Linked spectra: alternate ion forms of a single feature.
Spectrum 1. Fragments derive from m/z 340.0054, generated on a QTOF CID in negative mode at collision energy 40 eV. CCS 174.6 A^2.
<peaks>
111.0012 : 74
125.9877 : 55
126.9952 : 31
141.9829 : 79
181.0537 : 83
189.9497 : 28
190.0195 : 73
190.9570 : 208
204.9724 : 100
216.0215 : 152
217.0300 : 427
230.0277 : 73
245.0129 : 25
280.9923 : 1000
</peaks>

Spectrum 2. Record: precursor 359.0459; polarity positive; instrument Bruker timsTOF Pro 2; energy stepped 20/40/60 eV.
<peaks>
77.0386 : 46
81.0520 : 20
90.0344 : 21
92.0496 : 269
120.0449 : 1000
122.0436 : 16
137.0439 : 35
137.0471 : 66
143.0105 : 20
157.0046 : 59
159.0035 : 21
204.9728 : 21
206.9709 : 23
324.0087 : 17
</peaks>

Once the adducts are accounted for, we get 341.0127 from 340.0054 as [M-H]-, 341.0121 from 359.0459 as [M+NH4]+.
So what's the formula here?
C14H12ClNO5S
List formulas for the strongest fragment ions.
from the [M+NH4]+ precursor, 120.0449 C7H6NO+, 92.0496 C6H6N+, 77.0386 C6H5+
Can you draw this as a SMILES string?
COc1cc(S(=O)(=O)Nc2cccc(C(=O)O)c2)ccc1Cl
Name:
3-(4-chloro-3-methoxybenzenesulfonamido)benzoic acid
